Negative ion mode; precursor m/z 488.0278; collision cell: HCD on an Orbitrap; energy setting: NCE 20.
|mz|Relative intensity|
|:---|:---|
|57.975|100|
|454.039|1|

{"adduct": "[M-H]-", "formula": "C21H20BrN3O4S", "smiles": "CC(=O)C1=C(c2ccccc2)NC(=S)NC1c1cc(Br)c(OCC(N)=O)c(OC)c1"}
